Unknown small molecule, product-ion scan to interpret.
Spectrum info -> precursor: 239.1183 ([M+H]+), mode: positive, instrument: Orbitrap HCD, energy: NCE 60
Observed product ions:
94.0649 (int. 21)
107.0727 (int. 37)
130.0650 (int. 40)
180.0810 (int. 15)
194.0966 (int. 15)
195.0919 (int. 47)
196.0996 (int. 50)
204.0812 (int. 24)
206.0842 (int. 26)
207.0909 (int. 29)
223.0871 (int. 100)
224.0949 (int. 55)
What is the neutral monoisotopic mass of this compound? 238.1106. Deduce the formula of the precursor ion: C15H15N2O+. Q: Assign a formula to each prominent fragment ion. 224.0949 C14H12N2O+, 223.0871 C14H11N2O+, 196.0996 C13H12N2+, 195.0919 C13H11N2+, 130.0650 C9H8N+. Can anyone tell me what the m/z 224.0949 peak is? C14H12N2O+. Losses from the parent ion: CH3 (a methyl radical) to 224.0949. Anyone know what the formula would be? C15H14N2O. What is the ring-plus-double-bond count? 10. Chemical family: Indolines. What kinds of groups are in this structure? lactam, benzene ring. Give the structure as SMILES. Cc1cc(C)c(C=C2C(=O)Nc3ccccc32)[nH]1. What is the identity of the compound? Semaxanib.
